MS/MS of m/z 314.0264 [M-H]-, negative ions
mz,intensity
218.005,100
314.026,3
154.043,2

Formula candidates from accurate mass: C6H13F4N3O3S2 (+0.7 ppm), C12H12ClFN3O2P (-0.9 ppm), C13H14ClNO4S (+1.5 ppm), C9H4F3N7O3 (+2.9 ppm), C12H11F2N3OS2 (+8.0 ppm); 76 CHNOPSFCl formulas within 10 ppm
Formula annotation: C13H14ClNO4S
Elemental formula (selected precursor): C13H13ClNO4S-
Which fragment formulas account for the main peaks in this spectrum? 218.005 C8H9ClNO2S-
Annotation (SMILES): CC#CCN(C)S(=O)(=O)c1cc(Cl)c(C)c(C(=O)O)c1
Name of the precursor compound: 5-[(but-2-yn-1-yl)(methyl)sulfamoyl]-3-chloro-2-methylbenzoic acid
Instrument: Bruker timsTOF Pro 2
Which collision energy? stepped 20/40/60 eV
Collision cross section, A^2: 166.1
